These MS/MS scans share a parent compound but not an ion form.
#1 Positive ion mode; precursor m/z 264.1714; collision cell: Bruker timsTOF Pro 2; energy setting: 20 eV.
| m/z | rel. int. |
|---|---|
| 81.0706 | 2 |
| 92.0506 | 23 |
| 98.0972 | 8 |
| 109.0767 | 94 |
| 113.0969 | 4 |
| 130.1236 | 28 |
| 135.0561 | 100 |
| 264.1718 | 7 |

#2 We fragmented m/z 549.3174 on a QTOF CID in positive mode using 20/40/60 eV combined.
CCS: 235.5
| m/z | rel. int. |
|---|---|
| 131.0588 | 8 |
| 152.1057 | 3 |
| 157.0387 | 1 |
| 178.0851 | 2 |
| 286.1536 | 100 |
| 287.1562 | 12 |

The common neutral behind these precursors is 263.1641 from 264.1714 as [M+H]+; 263.1641 from 549.3174 as [2M+Na]+.
formula: C14H21N3O2
fragments: from the [M+H]+ precursor, 135.0561 C7H7N2O+; 130.1236 C7H16NO+; 109.0767 C6H9N2+; 98.0972 C6H12N+; 92.0506 C6H6N+
name: 3-[(1S,2S)-2-methoxycyclohexyl]-1-[(pyridin-2-yl)methyl]urea
smiles: C1CCCC(OC)C1NC(=O)NCc1ccccn1
